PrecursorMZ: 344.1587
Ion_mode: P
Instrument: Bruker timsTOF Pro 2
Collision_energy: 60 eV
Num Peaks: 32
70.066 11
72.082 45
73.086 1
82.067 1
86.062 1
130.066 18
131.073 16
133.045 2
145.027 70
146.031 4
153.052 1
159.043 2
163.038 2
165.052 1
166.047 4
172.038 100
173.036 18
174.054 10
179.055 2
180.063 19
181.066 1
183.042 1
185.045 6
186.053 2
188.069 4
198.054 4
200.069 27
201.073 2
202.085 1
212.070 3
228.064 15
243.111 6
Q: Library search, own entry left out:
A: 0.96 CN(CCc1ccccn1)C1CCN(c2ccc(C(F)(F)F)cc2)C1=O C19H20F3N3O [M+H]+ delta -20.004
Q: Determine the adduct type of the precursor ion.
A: [M+H]+
Q: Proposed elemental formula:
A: C16H20F3N3O2
Q: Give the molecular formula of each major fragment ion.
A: 228.064 C11H9F3NO+; 200.069 C10H9F3N+; 174.054 C8H7F3N+; 172.038 C8H5F3N+; 145.027 C7H4F3+; 131.073 C9H9N+; 72.082 C4H10N+; 70.066 C4H8N+
Q: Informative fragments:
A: 70.066 = pyrrolinium (proline/pyrrolidine immonium)
Q: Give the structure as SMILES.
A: CNC(=O)CCN(C)C1CCN(c2ccc(C(F)(F)F)cc2)C1=O
